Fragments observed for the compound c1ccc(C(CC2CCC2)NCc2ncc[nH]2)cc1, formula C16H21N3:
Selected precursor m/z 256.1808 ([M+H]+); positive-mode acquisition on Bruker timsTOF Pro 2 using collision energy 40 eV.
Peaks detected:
DOMINANT (30-100%):
91.0548 [C7H7+]
INTERMEDIATE (5-30%):
117.0705 [C9H9+] 81.0456 [C4H5N2+]
MINOR (0-5%):
115.0550 [C9H7+]
